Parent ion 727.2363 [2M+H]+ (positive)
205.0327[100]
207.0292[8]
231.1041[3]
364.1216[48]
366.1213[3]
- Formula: C18H21NO5S
- Which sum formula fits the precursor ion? C36H43N2O10S2+
- Fragment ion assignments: 364.1216 C18H22NO5S+, 205.0327 C11H9O2S+
- Structure, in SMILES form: COc1ccc2sc(C(=O)N(CC(=O)O)C3CCOCC3)c(C)c2c1
- Instrument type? Bruker timsTOF Pro 2
- Which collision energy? stepped 20/40/60 eV
- CCS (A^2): 262.3
